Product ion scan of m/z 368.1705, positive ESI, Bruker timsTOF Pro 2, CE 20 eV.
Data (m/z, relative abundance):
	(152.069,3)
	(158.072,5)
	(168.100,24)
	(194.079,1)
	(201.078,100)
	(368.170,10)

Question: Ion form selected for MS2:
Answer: [M+H]+
Question: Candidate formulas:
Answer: C17H20F3N5O (+3.3 ppm), C19H26FNO3S (+4.0 ppm), C11H25ClF3N5O3 (+9.3 ppm); 57 CHNOPSFCl formulas within 10 ppm
Question: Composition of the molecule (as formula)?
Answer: C17H20F3N5O
Question: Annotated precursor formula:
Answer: C17H21F3N5O+
Question: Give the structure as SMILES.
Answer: CC1(C)C(C(F)(F)F)CCN1C(=O)NCc1ncnn1-c1ccccc1
